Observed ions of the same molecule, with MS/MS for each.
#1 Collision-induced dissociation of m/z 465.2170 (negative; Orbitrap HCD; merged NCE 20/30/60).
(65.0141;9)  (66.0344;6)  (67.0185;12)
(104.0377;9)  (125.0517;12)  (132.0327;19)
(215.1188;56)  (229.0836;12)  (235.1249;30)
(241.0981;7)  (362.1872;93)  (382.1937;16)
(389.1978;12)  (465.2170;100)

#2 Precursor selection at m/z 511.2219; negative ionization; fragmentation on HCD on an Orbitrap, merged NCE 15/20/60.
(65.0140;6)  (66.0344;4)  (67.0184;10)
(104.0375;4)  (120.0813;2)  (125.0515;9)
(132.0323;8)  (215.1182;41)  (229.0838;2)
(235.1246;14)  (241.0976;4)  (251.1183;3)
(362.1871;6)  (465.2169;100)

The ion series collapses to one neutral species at 466.2243 from 465.2170 as [M-H]-; 466.2237 from 511.2219 as [M+HCOO]-.
{"formula": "C23H27FN8O2", "fragments": "from the [M-H]- precursor, 235.1249 C13H16FN2O-; 229.0836 C10H9N6O-; 215.1188 C13H15N2O-; 125.0517 C6H6FN2-; 67.0185 C4H3O-", "smiles": "O=C(Nc1ccc(F)c(NC(=O)C2CCCCC2)c1)C1CCN(c2ccc3nnnn3n2)CC1"}
